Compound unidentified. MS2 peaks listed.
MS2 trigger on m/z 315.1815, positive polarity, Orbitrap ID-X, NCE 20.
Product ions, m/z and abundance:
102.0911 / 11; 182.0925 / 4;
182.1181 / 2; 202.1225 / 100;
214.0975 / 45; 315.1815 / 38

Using [M+H]+, the arithmetic 315.1815 - 1.0073 gives 314.1742 Da for M.
A 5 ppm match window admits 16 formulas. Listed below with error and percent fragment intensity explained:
C17H22N4O2 -0.2 ppm, 100%
C8H24FN8O2P -0.5 ppm, 97%
C10H19FN10O +4.7 ppm, 96%
Equal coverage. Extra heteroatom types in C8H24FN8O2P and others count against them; C17H22N4O2 stands (-0.2 ppm, RDBE 9).
Major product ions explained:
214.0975 C12H12N3O+, loss of C5H11NO
102.0911 C5H12NO+, loss of C12H11N3O
Match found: C17H22N4O2 / Cc1nn(-c2ccccc2)c(C)c1NC(=O)NCC1CCCO1
